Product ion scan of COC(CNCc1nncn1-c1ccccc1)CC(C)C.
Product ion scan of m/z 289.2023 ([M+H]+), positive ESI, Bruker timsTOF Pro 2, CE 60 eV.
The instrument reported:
m/z;relative abundance;label
146.0717;1.000;C8H8N3+
119.0601;0.105;
117.0576;0.067;
104.0497;0.218;
92.0494;0.073;
91.0543;0.217;
83.0859;0.029;C6H11+
81.0701;0.023;C6H9+
77.0387;0.699;C6H5+
70.0653;0.047;C4H8N+
70.0401;0.044;C2H4N3+
Ion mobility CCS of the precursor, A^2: 172.5
